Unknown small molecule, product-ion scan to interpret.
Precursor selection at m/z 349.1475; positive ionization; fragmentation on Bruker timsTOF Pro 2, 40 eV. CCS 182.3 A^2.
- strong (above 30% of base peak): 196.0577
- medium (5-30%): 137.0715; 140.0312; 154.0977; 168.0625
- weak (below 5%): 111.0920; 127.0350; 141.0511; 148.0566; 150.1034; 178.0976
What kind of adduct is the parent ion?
[M+H]+
Determine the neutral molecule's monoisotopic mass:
348.1398
Peak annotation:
196.0577 C10H8F2NO+, 168.0625 C9H8F2N+, 154.0977 C7H12N3O+, 140.0312 C7H4F2N+
Suggest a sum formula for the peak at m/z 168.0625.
C9H8F2N+
Candidate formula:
C17H18F2N4O2
What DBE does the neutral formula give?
10
Which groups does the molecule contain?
amide, lactam, benzene ring, pyrazole, aryl fluoride
SMILES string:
c1(N2CC(NC(=O)c3cn[nH]c3C(C)C)CC2=O)c(F)cccc1F
